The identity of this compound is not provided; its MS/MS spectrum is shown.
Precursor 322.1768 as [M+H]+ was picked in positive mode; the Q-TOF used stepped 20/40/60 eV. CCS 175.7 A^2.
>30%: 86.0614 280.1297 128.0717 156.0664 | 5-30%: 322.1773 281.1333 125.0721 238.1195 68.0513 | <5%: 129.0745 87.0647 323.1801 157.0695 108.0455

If [M+H]+ is correct, the neutral compound is 322.1768 - 1.0073 = 321.1695 Da.
Candidates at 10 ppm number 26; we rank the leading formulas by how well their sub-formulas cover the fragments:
C16H23N3O4 +2.1 ppm, 93%
C11H24ClN7O2 +4.7 ppm, 93%
C10H24N7O3P +5.3 ppm, 93%
C9H20FN9O3 +6.9 ppm, 93%
C14H22F3N3O2 +9.7 ppm, 83%
Tied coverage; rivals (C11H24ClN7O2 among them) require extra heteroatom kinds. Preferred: C16H23N3O4, +2.1 ppm, RDBE 7.
MS2 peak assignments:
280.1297 C13H18N3O4+, loss of propene (C3H6)
156.0664 C7H10NO3+, loss of C9H14N2O
128.0717 C6H10NO2+, loss of C10H14N2O2
125.0721 C6H9N2O+, loss of C10H15NO3
86.0614 C4H8NO+, loss of C12H16N2O3
Give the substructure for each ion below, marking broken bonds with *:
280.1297 *Oc1cc(CNC(=O)C2CC(O)CN2C(C)=O)ccn1
156.0664 *C(=O)C1CC(O)CN1C(C)=O
128.0717 *C1CC(O)CN1C(C)=O
125.0721 *NCc1ccnc(O*)c1
Final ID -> CC(=O)N1CC(O)CC1C(=O)NCc1ccnc(OC(C)C)c1 | C16H23N3O4
